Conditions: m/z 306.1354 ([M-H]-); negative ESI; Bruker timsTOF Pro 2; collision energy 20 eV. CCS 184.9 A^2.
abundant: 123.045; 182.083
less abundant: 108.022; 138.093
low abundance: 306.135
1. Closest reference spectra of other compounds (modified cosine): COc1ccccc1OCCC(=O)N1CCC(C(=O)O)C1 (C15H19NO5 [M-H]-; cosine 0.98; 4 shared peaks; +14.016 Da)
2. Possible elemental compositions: C16H21NO5 (+2.3 ppm), C10H22N5O4P (+5.7 ppm), C17H22FNOS (+6.7 ppm); 23 CHNOPSFCl formulas within 10 ppm
3. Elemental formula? C16H21NO5
4. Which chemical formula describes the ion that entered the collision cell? C16H20NO5-
5. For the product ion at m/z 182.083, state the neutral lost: C7H8O2
6. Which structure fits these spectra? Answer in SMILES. O(C)c1ccccc1OCCC(=O)N1CCCC(C(=O)O)C1
7. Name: 1-[3-(2-methoxyphenoxy)propanoyl]piperidine-3-carboxylic acid
